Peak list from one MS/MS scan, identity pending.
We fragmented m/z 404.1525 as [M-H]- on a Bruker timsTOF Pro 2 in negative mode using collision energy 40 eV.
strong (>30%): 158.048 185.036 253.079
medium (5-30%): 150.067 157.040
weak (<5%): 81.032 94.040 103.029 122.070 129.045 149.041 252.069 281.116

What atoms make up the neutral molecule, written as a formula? C22H20FN5O2
Proper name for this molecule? N-[5-(4-fluorophenoxy)isoquinolin-8-yl]-5-(1H-1,2,3-triazol-4-yl)pentanamide
SMILES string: O=C(CCCCc1c[nH]nn1)Nc1ccc(Oc2ccc(F)cc2)c2ccncc12
